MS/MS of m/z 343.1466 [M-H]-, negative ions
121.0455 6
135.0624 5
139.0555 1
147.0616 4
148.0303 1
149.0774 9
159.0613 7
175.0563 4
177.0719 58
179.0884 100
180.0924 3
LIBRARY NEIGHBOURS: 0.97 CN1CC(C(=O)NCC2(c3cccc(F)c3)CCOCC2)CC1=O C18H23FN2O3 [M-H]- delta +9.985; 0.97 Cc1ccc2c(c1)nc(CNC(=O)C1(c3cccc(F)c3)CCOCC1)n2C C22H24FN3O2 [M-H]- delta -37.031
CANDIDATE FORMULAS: C19H21FN2O3 (+0.7 ppm), C14H24F4N2OS (-1.9 ppm), C14H30ClFN2S2 (+4.6 ppm), C14H19F3N6O (-9.8 ppm); 62 CHNOPSFCl formulas within 10 ppm
FORMULA: C19H21FN2O3
PRECURSOR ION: C19H20FN2O3-
FRAGMENTS: 179.0884 C11H12FO-, 177.0719 C11H10FO-, 175.0563 C11H8FO-, 159.0613 C11H8F-, 149.0774 C10H10F-, 147.0616 C10H8F-, 135.0624 C9H8F-, 121.0455 C8H6F-
GROUPS: amide, methoxy, benzene ring, pyridine, aryl fluoride
NAME: 4-(3-fluorophenyl)-N-[(4-methoxypyridin-2-yl)methyl]oxane-4-carboxamide
SMILES: COc1ccnc(CNC(=O)C2(c3cccc(F)c3)CCOCC2)c1
INSTRUMENT: Bruker timsTOF Pro 2
COLLISION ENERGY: 40 eV
CCS: 178.2
